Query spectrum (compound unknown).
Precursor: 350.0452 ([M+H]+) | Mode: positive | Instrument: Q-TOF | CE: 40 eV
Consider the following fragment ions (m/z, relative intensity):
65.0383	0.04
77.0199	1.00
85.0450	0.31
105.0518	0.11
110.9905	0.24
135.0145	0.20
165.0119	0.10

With [M+H]+ as the ion type, we get M = 350.0452 - 1.0073 = 349.0379.
Elemental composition C12H13F2N3O3S2 (+3.7 ppm, RDBE 7), picked from 113 formulas within 10 ppm.
Going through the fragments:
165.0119 C7H5N2OS+, loss of C5H9F2NO2S
135.0145 C4H6FNOS+, loss of C8H8FN2O2S
105.0518 C5H7F2+, loss of C7H7N3O3S2
85.0450 C5H6F+, loss of C7H8FN3O3S2
77.0199 C3H3F2+, loss of C9H11N3O3S2
65.0383 C5H5+, loss of C7H9F2N3O3S2
Fragmentation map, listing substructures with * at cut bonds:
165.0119 *Cc1noc(-c2cccs2)n1
105.0518 *CC1(C)CC1(F)F
77.0199 *C1(*)CC1(F)F
Identified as CC1(CS(=O)(=O)NCc2noc(-c3cccs3)n2)CC1(F)F (molecular formula C12H13F2N3O3S2).
